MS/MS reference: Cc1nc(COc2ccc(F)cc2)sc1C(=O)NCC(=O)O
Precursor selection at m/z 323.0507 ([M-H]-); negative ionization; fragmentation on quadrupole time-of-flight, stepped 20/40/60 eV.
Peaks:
+++ (over 30%): 111.0249 [C6H4FO-]
++ (5 to 30%): 323.0512 [C14H12FN2O4S-] / 167.0281 [C7H7N2OS-] / 100.0037 [C3H2NO3-] / 168.0370
+ (up to 5%): 91.0191 [C6H3O-] / 150.0368 / 222.0398 [C11H9FNOS-] / 212.0254 [C8H8N2O3S-]
Ion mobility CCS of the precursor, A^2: 254.4
